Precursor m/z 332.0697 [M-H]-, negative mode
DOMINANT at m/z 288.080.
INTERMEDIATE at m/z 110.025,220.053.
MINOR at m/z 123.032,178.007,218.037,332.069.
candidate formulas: C17H16ClNO4 (+0.6 ppm), C11H8F5N7 (+2.5 ppm), C11H21Cl2NO6 (+7.2 ppm); 80 CHNOPSFCl formulas within 10 ppm
formula: C17H16ClNO4
fragments: 288.080 C16H15ClNO2-, 220.053 C12H11ClNO-, 110.025 C5H4NO2-
neutral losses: CO2 (carbon dioxide) to 288.080
smiles: O=C(O)c1ccc(C(=O)N2CCCC2Cc2ccccc2Cl)o1
instrument: Bruker timsTOF Pro 2
collision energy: 20/40/60 eV combined
ccs: 176.6
